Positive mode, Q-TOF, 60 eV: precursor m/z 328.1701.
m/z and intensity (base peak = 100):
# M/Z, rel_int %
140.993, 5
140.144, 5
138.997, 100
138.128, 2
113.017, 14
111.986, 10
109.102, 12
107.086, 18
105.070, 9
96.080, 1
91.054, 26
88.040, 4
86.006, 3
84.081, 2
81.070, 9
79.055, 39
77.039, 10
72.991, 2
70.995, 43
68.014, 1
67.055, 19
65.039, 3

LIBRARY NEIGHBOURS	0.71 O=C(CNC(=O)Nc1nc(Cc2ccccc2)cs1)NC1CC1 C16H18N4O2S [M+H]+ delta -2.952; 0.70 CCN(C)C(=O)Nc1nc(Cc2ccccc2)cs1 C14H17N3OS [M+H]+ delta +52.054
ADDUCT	[M+H]+
NEUTRAL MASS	327.1617
CANDIDATE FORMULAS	C23H21NO (+1.6 ppm), C15H25N3O3S (+3.5 ppm), C13H22FN7S (-4.0 ppm), C18H21F4N (+5.5 ppm), C12H23F2N3O5 (+6.9 ppm); 34 CHNOPSFCl formulas within 10 ppm
FORMULA	C15H25N3O3S
FRAGMENTS	138.997 C5H3N2OS+; 113.017 C4H5N2S+; 111.986 C4H2NOS+; 109.102 C8H13+; 107.086 C8H11+; 81.070 C6H9+; 79.055 C6H7+; 67.055 C5H7+
SMILES	COCc1csc(NC(=O)N(C)CC2(O)CCCCCC2)n1
